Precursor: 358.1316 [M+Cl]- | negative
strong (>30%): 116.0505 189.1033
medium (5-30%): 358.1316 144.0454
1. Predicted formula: C19H21N3O2
2. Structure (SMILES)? CCNC(=O)C1Cc2ccccc2N1C(=O)NCc1ccccc1
3. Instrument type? Orbitrap ID-X, MSn scans merged into one pseudo-MS2
4. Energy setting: stepped or merged NCE 15/20/40/60
